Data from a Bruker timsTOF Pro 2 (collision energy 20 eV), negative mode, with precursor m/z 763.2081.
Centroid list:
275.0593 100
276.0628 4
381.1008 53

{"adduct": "[2M-H]-", "formula": "C21H19ClN2O3", "smiles": "CN(Cc1ccc(O)cc1)C(=O)c1ccc(=O)n(Cc2ccccc2Cl)c1"}
